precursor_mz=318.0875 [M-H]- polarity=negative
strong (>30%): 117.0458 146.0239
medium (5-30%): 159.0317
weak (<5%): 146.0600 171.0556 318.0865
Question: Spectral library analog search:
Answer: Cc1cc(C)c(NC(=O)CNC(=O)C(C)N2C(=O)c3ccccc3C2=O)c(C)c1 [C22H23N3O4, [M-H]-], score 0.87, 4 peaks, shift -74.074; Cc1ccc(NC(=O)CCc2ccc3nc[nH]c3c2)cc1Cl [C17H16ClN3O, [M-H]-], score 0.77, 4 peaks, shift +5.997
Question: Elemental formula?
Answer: C18H13N3O3
Question: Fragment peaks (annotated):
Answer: 159.0317 C9H5NO2-; 146.0239 C8H4NO2-; 117.0458 C7H5N2-
Question: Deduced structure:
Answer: CC(C(=O)Nc1ccccc1C#N)N1C(=O)c2ccccc2C1=O
Question: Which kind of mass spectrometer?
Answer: Orbitrap ID-X
Question: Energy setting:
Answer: NCE 45
